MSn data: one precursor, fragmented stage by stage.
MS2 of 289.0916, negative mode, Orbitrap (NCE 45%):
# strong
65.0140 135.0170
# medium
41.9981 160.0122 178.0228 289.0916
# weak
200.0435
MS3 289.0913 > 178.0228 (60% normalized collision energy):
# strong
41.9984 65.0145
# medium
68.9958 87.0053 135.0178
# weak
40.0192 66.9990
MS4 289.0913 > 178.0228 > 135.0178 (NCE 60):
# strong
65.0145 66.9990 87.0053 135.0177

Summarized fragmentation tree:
C11H12F3N4O2- -(C6H9NO)-> C5H3F3N3O- -(CHNO)-> C4H2F3N2-
Adduct	[M-H]-
Formula	C11H13F3N4O2
Smiles	NC(=O)C1CCCN(C(=O)c2cc(C(F)(F)F)[nH]n2)C1
